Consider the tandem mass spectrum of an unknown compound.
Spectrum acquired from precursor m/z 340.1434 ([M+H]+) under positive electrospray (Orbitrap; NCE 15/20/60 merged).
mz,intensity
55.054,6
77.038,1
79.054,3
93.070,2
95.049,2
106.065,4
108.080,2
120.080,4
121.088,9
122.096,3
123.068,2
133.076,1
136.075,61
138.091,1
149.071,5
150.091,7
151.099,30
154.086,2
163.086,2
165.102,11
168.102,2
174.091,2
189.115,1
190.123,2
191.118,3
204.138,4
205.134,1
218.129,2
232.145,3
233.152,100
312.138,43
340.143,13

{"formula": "C14H21N5O3S", "smiles": "COc1c(C)cnc(Cn2nnc(C(C)(C)S(C)(=O)=O)n2)c1C"}
